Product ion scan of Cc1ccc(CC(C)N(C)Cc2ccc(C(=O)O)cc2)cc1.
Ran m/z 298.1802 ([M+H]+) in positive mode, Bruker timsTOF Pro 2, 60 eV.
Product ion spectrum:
77.039 : 223 = C6H5+
79.055 : 208 = C6H7+
91.055 : 25 = C7H7+
103.055 : 151 = C8H7+
105.070 : 1000 = C8H9+
107.050 : 113 = C7H7O+
135.045 : 28 = C8H7O2+
